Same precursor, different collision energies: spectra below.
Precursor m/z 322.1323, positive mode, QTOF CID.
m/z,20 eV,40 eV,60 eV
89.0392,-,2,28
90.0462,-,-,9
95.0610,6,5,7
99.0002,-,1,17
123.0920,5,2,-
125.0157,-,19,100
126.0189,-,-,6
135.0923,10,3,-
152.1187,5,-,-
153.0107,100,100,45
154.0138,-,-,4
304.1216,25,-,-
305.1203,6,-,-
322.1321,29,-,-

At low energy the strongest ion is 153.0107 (C8H6ClO+), but at high energy 125.0157 (C7H6Cl+) outgrows it.
Adduct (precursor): [M+H]+
Neutral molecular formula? C16H20ClN3O2
Molecular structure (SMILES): Cc1ccc(C(=O)NCC(CO)Cc2cnn(C)c2)c(Cl)c1
